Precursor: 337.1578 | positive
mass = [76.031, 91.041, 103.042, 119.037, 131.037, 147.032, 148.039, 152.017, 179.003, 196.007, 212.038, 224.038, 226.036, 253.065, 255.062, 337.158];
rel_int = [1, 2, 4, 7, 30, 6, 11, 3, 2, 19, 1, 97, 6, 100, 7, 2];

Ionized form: [M+H]+. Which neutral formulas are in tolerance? C15H26F2N2S2 (-0.1 ppm), C17H24N2O3S (-0.7 ppm), C11H25N6O2PS (+2.4 ppm), C13H24N2O8 (-8.2 ppm); 52 CHNOPSFCl formulas within 10 ppm. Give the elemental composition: C17H24N2O3S. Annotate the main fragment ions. 253.065 C11H13N2O3S+, 224.038 C10H10NO3S+, 131.037 C8H5NO+. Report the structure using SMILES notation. CCS(=O)(=O)c1ccc2oc(CN3CC(C)(C)C3(C)C)nc2c1. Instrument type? Bruker timsTOF Pro 2. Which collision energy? 20/40/60 eV combined. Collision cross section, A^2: 188.9.
